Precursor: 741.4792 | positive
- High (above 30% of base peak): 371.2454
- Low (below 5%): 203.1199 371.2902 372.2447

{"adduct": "[2M+H]+", "neutral_mass": "370.2369", "formula": "C21H30N4O2", "rdbe": "9", "smiles": "CC1CCCN(c2cc(C(=O)N3CCC4(CCN(C)C4=O)CC3)ccn2)C1", "instrument": "Bruker timsTOF Pro 2", "collision_energy": "20/40/60 eV combined", "ccs": "284.3"}
